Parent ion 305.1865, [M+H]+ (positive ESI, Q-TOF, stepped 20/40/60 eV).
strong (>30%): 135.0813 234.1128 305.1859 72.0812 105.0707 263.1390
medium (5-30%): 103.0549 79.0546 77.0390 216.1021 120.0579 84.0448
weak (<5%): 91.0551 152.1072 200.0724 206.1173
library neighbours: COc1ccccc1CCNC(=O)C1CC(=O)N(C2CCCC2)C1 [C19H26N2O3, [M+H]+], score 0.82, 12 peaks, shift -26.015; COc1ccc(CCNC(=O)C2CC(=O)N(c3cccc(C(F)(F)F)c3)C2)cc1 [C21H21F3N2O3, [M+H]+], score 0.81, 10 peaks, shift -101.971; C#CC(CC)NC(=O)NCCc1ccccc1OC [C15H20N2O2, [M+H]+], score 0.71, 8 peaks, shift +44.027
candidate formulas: C17H24N2O3 (+1.7 ppm), C16H29ClO3 (-4.3 ppm), C11H25N6O2P (+5.1 ppm), C17H27ClF2 (+7.5 ppm), C14H28N2O3S (-9.3 ppm); 15 CHNOPSFCl formulas within 10 ppm
formula: C17H24N2O3
precursor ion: C17H25N2O3+
groups: amide, lactam, methoxy, benzene ring
smiles: COc1ccccc1CCNC(=O)C1CC(=O)N(C(C)C)C1
